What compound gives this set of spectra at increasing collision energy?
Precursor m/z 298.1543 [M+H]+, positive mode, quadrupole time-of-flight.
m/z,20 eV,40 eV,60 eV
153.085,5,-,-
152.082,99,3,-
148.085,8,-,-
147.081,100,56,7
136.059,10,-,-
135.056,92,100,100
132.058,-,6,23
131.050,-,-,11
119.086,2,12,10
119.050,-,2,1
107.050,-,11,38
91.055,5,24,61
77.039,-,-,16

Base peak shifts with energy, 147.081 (C10H11O+) first, then 135.056 (C7H7N2O+) at the top of the ramp.
Deduce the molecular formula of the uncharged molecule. C17H19N3O2. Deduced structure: O=C(NC1CCCOc2ccccc21)c1cc2n(n1)CCC2.
